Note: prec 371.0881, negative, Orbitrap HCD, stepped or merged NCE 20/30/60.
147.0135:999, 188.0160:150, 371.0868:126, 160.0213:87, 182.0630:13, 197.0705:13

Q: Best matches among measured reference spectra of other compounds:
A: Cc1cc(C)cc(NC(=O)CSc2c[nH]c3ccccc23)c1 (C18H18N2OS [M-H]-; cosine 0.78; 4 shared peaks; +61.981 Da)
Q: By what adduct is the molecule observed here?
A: [M-H]-
Q: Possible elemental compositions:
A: C15H20ClF3O5 (+0.6 ppm), C14H20F3O6P (+1.1 ppm), C19H20N2O2S2 (-3.3 ppm), C10H22FN6O2PS2 (-3.6 ppm); 78 CHNOPSFCl formulas within 5 ppm
Q: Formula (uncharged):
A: C19H20N2O2S2
Q: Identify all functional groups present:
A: amide; thioether; benzene ring; indole; furan
Q: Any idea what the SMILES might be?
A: O=C(CSc1c[nH]c2ccccc12)N1CCSC(c2ccco2)CC1
